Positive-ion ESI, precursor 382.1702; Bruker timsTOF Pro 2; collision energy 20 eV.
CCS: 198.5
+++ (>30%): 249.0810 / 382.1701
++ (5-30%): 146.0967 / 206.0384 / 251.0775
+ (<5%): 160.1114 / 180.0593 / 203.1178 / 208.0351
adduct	[M+H]+
neutral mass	381.1623
precursor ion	C20H24N5OS+
fragments	249.0810 C11H13N4OS+, 206.0384 C9H8N3OS+, 203.1178 C12H15N2O+, 146.0967 C10H12N+
formula	C20H23N5OS
rdbe	12
groups	amide; aniline nitrogen; benzene ring; pyrazole; thiazole
smiles	C1c2ccccc2N(CCNC(=O)c2sc(-c3cnn(C)c3)nc2C)C1C
